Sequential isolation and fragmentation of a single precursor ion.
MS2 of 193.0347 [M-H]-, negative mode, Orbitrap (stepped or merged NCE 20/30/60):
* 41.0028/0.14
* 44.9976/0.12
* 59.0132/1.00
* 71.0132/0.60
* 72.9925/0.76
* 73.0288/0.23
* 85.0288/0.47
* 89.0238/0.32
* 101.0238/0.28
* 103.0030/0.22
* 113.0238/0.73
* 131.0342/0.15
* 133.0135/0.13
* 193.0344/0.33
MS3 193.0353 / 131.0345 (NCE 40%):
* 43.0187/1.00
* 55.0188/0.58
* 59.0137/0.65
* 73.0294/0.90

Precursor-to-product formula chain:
C6H9O7-, minus CH2O3 gives C5H7O4-
Candidate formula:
C6H10O7
Natural-product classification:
Carbohydrates; Saccharides; Monosaccharides
Proper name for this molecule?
D-GalA
Resolved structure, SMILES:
O=C(O)C1OC(O)C(O)C(O)C1O
